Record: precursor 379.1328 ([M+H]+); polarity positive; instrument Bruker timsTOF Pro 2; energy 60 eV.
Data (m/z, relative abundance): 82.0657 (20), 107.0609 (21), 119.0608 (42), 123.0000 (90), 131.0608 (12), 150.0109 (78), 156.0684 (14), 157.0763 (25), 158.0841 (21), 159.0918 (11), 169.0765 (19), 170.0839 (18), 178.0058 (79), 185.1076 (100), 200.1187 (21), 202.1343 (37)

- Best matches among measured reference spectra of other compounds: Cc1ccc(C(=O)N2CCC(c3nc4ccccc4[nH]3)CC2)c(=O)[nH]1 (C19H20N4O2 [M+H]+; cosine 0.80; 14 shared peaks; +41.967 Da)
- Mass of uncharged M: 378.1247
- Which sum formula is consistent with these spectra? C21H19ClN4O
- Which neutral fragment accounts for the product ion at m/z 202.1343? C9H4ClNO
- Structure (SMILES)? O=C(c1cc2cc(Cl)ccc2[nH]1)N1CCC(c2nc3ccccc3[nH]2)CC1
- Proposed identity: 2-[1-(5-chloro-1H-indole-2-carbonyl)piperidin-4-yl]-1H-1,3-benzodiazole
